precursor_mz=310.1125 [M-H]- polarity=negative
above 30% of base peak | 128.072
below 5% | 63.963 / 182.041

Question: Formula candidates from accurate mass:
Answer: C15H21NO4S (+2.1 ppm), C17H23Cl2N (-3.1 ppm), C19H13N5 (+8.6 ppm), C15H18FNO5 (+9.2 ppm), C13H20F3NO2S (+9.9 ppm); 35 CHNOPSFCl formulas within 10 ppm
Question: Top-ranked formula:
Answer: C15H21NO4S
Question: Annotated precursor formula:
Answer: C15H20NO4S-
Question: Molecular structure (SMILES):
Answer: Cc1ccc(CS(=O)(=O)N2CCCCC2C(=O)O)cc1C
Question: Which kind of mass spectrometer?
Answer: Bruker timsTOF Pro 2
Question: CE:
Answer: 40 eV
